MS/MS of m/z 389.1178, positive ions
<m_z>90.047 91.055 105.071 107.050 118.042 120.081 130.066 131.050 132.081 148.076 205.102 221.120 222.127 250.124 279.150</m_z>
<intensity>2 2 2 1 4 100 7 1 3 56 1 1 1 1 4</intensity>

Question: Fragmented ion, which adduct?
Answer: [M+H]+
Question: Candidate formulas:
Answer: C19H20N2O5S (+3.2 ppm), C14H18ClF5N4O (+4.1 ppm), C15H14ClFN10 (+7.7 ppm), C16H28Cl2FO3P (-8.2 ppm), C17H26ClN2O2PS (-9.2 ppm); 164 CHNOPSFCl formulas within 10 ppm
Question: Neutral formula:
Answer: C19H20N2O5S
Question: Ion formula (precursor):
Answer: C19H21N2O5S+
Question: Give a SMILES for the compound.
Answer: CNC(=O)c1ccc(CS(=O)(=O)N2CCc3ccccc3C2C(=O)O)cc1
Question: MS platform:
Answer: Bruker timsTOF Pro 2
Question: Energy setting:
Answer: 40 eV
